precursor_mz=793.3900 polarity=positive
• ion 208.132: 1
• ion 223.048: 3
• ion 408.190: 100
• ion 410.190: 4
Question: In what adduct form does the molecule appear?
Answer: [2M+Na]+
Question: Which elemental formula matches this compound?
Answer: C21H27N3O4
Question: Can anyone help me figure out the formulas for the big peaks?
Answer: 408.190 C21H27N3NaO4+, 223.048 C11H8N2NaO2+
Question: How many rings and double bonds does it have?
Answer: 10
Question: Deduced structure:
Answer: O=C(CCc1nc2ccccc2c(=O)[nH]1)N1CCC(OCC2CCCO2)CC1
Question: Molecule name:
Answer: 2-(3-oxo-3-{4-[(oxolan-2-yl)methoxy]piperidin-1-yl}propyl)-3,4-dihydroquinazolin-4-one
Question: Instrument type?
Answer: Bruker timsTOF Pro 2
Question: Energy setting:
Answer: 20/40/60 eV combined
Question: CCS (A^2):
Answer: 260.8
